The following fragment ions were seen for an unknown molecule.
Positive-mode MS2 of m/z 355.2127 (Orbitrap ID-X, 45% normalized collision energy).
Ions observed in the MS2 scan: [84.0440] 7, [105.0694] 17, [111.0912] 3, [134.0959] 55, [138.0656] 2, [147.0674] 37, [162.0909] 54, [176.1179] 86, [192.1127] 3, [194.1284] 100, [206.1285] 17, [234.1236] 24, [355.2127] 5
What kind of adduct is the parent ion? [M+H]+
What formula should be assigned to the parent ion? C20H27N4O2+
Anyone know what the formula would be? C20H26N4O2
What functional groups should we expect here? amide; benzene ring; piperidine; pyrimidine
Report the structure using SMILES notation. Cc1cccc(N(C)C(=O)Cn2c(N3CCCCC3)nc(C)cc2=O)c1
State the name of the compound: N-METHYL-2-[4-METHYL-6-OXO-2-(PIPERIDIN-1-YL)-1,6-DIHYDROPYRIMIDIN-1-YL]-N-(3-METHYLPHENYL)ACETAMIDE
